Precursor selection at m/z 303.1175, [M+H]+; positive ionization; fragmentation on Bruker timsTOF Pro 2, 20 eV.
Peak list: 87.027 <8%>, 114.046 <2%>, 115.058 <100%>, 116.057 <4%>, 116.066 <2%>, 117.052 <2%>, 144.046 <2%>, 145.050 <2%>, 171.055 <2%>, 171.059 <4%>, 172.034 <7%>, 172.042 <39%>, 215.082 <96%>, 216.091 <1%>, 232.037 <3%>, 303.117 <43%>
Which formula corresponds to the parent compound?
C16H18N2O2S
2D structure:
N1(C(=O)c2cc3ccccc3c(=O)[nH]2)CCSC1CCC
